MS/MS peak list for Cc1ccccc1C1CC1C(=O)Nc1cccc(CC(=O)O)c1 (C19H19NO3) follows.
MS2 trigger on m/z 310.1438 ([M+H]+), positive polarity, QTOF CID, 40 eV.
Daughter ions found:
91.0553 20
105.0710 100
106.0673 35
129.0708 21
131.0865 37
141.0709 42
144.0649 56
154.0662 11
158.0696 14
172.0768 41
